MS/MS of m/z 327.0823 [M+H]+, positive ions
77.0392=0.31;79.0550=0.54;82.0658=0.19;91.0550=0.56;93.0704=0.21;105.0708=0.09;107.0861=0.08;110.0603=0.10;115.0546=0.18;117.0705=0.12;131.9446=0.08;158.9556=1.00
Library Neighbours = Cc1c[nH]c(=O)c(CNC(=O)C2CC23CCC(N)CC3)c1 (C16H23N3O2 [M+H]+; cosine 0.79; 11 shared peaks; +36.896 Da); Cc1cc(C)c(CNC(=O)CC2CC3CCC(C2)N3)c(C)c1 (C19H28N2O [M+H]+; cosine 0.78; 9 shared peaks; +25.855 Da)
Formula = C13H19BrN4O
Precursor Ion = C13H20BrN4O+
Rdbe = 6
Smiles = NC1CCC2(CC1)CC2C(=O)NCc1[nH]ncc1Br
Instrument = Bruker timsTOF Pro 2
Collision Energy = 60 eV
Ccs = 171.6
